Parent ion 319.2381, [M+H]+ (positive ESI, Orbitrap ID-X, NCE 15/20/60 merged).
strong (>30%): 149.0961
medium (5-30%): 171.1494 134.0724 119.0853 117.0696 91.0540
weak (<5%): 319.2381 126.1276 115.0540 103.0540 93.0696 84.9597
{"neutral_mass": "318.2307", "precursor_ion": "C19H31N2O2+", "fragments": "149.0961 C10H13O+; 119.0853 C9H11+; 91.0540 C7H7+", "diagnostic_ions": "91.0540 = benzyl/tropylium", "formula": "C19H30N2O2", "rdbe": "6", "groups": "amide; methoxy; primary amine; benzene ring", "smiles": "COc1ccc(C)cc1C(C)NC(=O)C(N)CC1CCCCC1"}
